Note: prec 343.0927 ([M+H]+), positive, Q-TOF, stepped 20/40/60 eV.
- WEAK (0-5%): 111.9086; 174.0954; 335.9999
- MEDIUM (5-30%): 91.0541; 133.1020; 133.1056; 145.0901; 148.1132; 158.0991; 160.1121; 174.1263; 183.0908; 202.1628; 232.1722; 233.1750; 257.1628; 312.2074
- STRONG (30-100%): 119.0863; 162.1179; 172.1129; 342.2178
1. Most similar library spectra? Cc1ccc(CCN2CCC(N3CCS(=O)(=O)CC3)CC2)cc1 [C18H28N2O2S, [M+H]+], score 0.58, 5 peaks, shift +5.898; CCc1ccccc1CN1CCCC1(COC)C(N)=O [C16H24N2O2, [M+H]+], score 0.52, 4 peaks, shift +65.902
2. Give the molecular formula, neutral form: C15H16F2N2O3S
3. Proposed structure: CC1CN(S(=O)(=O)c2ccccc2-c2ccno2)CCC1(F)F
